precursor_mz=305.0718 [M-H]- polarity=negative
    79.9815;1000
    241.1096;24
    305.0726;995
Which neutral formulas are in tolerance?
C14H20Cl2O3 (+0.4 ppm), C13H14N4O3S (+1.4 ppm), C8H9F3N8O2 (-3.2 ppm); 66 CHNOPSFCl formulas within 10 ppm
Provide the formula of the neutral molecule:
C13H14N4O3S
Exercise: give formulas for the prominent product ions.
79.9815 H2NO2S-
What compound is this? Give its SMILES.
NS(=O)(=O)C1CCN(C(=O)c2cnc3ccccc3n2)C1
Instrument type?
Bruker timsTOF Pro 2
Collision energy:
20 eV
CCS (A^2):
174.0
